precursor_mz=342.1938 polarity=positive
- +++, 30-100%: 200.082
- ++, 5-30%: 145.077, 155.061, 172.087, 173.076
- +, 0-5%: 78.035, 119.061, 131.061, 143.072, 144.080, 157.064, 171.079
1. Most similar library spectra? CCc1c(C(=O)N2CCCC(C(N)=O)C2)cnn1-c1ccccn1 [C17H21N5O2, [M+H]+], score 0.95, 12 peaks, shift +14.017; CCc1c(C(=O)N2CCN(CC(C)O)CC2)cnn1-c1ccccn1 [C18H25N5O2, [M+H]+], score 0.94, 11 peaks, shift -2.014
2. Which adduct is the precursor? [M+H]+
3. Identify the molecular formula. C18H23N5O2
4. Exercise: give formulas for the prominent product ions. 200.082 C11H10N3O+; 172.087 C10H10N3+; 155.061 C10H7N2+; 78.035 C5H4N+
5. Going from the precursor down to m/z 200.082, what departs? C7H14N2O
6. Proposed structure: O=C(c1cnn(-c2ccccn2)c1CC)N1CCCC(C(=O)NC)C1
7. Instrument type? Bruker timsTOF Pro 2
8. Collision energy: 40 eV
